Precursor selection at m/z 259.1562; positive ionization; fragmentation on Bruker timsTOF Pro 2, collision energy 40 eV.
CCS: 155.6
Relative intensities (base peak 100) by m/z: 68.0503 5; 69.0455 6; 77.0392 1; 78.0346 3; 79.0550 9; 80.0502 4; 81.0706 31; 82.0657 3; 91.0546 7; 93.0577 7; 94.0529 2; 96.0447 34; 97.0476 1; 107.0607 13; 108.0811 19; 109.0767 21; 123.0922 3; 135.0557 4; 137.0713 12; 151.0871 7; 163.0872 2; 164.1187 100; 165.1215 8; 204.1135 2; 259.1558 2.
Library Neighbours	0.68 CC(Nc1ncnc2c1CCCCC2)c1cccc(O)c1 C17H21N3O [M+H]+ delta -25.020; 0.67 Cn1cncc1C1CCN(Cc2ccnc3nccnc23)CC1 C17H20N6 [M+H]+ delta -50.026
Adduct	[M+H]+
Neutral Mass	258.1481
Formula	C14H18N4O
Fragments	164.1187 C9H14N3+; 137.0713 C7H9N2O+; 109.0767 C6H9N2+; 108.0811 C7H10N+; 107.0607 C6H7N2+; 96.0447 C5H6NO+; 81.0706 C6H9+; 79.0550 C6H7+
Smiles	CN(C(=O)N1CCC(CC#N)CC1)c1cccnc1
